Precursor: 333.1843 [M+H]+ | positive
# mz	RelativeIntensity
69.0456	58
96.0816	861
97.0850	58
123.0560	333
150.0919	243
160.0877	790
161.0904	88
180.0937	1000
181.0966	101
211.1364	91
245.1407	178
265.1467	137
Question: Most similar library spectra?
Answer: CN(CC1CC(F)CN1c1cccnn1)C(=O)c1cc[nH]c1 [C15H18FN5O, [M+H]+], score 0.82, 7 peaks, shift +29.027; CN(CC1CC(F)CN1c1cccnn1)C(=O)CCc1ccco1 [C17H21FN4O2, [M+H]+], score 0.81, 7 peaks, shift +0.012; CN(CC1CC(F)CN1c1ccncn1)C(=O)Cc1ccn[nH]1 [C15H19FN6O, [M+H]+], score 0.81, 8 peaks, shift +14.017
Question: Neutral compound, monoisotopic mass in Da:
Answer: 332.1761
Question: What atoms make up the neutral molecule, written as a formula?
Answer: C16H21FN6O
Question: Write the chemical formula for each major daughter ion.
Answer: 180.0937 C9H11FN3+, 123.0560 C6H7N2O+, 96.0816 C6H10N+
Question: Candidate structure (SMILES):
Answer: CN(CC1CC(F)CN1c1cccnn1)C(=O)CCn1cccn1
Question: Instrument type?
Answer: Bruker timsTOF Pro 2
Question: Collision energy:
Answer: 40 eV
Question: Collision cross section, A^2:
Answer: 171.4
